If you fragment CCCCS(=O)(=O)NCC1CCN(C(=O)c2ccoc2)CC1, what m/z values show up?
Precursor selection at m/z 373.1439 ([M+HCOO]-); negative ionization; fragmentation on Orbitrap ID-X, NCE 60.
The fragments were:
Major, 30-100%:
44.9976, 63.9618 [O2S-], 64.9697 [HO2S-], 79.9805 [H2NO2S-], 136.0429 [C4H10NO2S-]
Moderate, 5-30%:
48.9748 [HOS-], 67.0183 [C4H3O-], 78.9728 [HNO2S-], 91.9805 [CH2NO2S-], 178.0865 [C10H12NO2-], 207.1128 [C11H15N2O2-], 271.0748 [C11H15N2O4S-]
